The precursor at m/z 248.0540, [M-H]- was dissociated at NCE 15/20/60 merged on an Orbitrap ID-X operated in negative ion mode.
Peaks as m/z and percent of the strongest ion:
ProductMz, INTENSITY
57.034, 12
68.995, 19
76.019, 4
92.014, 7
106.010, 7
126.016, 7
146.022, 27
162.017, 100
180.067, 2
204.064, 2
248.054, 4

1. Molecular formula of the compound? C10H10F3NO3
2. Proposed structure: c1(C(=O)O)ccc(C(F)(F)F)nc1OC(C)C
